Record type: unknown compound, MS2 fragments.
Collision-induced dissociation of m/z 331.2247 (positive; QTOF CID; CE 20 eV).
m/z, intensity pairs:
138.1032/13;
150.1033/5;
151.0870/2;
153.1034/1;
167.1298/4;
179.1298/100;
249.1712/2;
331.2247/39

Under [M+H]+, neutral M equals 331.2247 - 1.0073 = 330.2174 Da.
Formula: C17H26N6O, +1.9 ppm, RDBE 8 (one of 17 candidates at 10 ppm).
Diagnostic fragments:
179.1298 C9H15N4+, loss of C8H12N2O
167.1298 C8H15N4+, loss of C9H12N2O
150.1033 C8H12N3+, loss of C9H15N3O
138.1032 C7H12N3+, loss of C10H15N3O
Proposed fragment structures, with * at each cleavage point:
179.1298 *CNCc1nnc2n1CCCCC2
167.1298 *NCc1nnc2n1CCCCC2
150.1033 *Cc1nnc2n1CCCCC2
138.1032 *c1nnc2n1CCCCC2
The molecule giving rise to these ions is Cn1nccc1C1OCCC1CNCc1nnc2n1CCCCC2 (C17H26N6O).
